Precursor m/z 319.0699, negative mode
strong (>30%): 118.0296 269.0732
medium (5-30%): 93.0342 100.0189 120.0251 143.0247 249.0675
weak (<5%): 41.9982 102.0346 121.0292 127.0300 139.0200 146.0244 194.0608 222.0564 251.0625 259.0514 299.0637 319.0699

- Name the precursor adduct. [M-H]-
- Which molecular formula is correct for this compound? C16H11F3N2O2
- Assign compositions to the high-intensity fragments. 269.0732 C15H10FN2O2-, 249.0675 C15H9N2O2-, 120.0251 C7H3FN-, 118.0296 C7H4NO-, 100.0189 C7H2N-, 93.0342 C6H5O-, 41.9982 CNO-
- Functional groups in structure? amide, nitrile, benzene ring, aryl fluoride
- Structure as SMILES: N#Cc1ccc(CNC(=O)c2ccccc2OC(F)F)c(F)c1
- Instrument: Orbitrap ID-X
- Collision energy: stepped or merged NCE 15/20/60
